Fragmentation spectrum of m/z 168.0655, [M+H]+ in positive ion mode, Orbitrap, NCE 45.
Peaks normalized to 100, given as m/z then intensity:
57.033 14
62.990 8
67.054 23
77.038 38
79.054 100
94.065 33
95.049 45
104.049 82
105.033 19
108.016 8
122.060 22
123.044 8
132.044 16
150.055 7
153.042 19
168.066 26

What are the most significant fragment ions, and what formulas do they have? 153.042 C7H7NO3+, 122.060 C7H8NO+, 105.033 C7H5O+, 104.049 C7H6N+, 94.065 C6H8N+. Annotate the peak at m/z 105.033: C7H5O+. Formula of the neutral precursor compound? C8H9NO3. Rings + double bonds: 5. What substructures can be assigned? carboxylic acid, pyridine. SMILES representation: c1(C(=O)O)cc(CC)[nH]c(=O)c1.
